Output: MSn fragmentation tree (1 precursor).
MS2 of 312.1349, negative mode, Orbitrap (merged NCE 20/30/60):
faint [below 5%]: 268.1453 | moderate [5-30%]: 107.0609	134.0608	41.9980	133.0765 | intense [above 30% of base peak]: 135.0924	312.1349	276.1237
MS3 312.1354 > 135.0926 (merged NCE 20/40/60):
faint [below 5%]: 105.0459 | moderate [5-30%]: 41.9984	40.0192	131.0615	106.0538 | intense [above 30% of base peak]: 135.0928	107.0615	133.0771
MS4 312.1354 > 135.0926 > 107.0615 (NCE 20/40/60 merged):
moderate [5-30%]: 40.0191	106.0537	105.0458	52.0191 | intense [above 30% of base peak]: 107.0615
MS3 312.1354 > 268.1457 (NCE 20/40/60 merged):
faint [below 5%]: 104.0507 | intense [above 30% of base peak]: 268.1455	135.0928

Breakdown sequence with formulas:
C17H18N3O3- -(C9H7NO3)-> C8H11N2- -(C2H4)-> C6H7N2-
C17H18N3O3- -(CO2)-> C16H18N3O-
- Ionization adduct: [M-H]-
- Give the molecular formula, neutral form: C17H19N3O3
- SMILES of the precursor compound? O=C(Cc1cn2c(n1)CCCC2)NCc1ccc(C(=O)O)cc1
